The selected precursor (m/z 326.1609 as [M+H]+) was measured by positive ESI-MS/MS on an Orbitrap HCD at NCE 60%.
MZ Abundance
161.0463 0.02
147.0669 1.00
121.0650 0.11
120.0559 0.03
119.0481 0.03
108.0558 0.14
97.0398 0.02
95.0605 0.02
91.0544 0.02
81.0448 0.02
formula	C17H19N5O2
name	3-({IMIDAZO[1,2-A]PYRAZIN-3-YL}AMINO)-N-[(3-METHOXYPHENYL)METHYL]PROPANAMIDE
smiles	COc1cccc(CNC(=O)CCNc2cnc3cnccn23)c1
